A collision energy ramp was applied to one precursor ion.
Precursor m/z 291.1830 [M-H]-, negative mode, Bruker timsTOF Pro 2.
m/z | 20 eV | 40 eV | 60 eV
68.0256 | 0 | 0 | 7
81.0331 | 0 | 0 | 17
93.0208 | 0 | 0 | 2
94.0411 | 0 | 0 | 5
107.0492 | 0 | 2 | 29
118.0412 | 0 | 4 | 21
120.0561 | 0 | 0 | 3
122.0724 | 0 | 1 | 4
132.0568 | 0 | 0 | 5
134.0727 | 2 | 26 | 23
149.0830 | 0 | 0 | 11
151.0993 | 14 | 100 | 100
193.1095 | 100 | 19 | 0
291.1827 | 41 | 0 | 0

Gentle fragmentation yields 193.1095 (C9H13N4O-) as the main ion, while stronger fragmentation makes 151.0993 (C7H11N4-) the main ion.
{"fragments": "193.1095 C9H13N4O-; 151.0993 C7H11N4-; 149.0830 C7H9N4-; 134.0727 C7H8N3-; 118.0412 C6H4N3-; 107.0492 C7H7O-; 81.0331 C5H5O-", "formula": "C15H24N4O2", "name": "2-(1-hydroxycyclohexyl)-1-[2-(1H-1,2,4-triazol-3-yl)piperidin-1-yl]ethan-1-one", "smiles": "O=C(CC1(O)CCCCC1)N1CCCCC1c1nc[nH]n1"}
